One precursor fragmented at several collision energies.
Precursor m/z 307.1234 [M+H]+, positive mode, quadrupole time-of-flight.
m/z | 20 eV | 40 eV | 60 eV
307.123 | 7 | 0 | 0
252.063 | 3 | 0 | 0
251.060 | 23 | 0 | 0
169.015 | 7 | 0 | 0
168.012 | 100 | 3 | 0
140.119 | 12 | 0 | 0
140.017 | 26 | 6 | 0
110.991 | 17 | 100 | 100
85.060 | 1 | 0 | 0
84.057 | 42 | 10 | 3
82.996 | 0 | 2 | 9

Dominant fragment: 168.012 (C7H6NO2S+) at low energy, 110.991 (C5H3OS+) at high energy.
Fragments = 251.060 C10H11N4O2S+; 168.012 C7H6NO2S+; 140.119 C7H14N3+; 140.017 C6H6NOS+; 110.991 C5H3OS+; 84.057 C3H6N3+
Formula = C14H18N4O2S
Smiles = CC(C)(C)n1cc(NC(=O)CNC(=O)c2ccsc2)cn1
Name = N-(1-tert-butyl-1H-pyrazol-4-yl)-2-[(thiophen-3-yl)formamido]acetamide
